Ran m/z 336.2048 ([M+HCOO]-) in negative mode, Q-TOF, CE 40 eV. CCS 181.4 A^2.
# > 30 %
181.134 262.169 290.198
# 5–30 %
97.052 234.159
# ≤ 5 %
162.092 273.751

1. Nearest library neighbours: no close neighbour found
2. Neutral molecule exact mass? 291.2059
3. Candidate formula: C15H25N5O
4. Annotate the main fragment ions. 290.198 C15H24N5O-, 262.169 C13H20N5O-, 181.134 C10H17N2O-
5. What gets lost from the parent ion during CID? CH2O2 (formic acid from the adduct) to 290.198
6. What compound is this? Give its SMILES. CCn1nncc1CNC(=O)C1NCCC2CCCCC21
